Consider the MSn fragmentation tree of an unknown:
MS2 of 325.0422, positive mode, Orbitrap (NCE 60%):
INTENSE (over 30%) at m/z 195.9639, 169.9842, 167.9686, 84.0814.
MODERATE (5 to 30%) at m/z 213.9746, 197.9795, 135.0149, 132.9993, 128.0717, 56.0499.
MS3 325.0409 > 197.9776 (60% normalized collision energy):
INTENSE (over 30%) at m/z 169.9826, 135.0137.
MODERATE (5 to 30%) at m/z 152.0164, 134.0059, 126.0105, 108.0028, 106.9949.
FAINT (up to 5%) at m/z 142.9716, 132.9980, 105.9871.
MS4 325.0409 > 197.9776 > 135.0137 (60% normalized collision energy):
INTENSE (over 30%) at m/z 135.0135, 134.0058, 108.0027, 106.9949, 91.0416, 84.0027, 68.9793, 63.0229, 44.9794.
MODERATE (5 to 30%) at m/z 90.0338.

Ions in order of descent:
C14H14ClN2O3S+ -(C6H9NO2)-> C8H5ClNOS+ -(CClO)-> C7H5NS+
1. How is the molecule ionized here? [M+H]+
2. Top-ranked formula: C14H13ClN2O3S
3. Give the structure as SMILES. O=C(O)C1CCCCN1C(=O)c1sc2ncccc2c1Cl
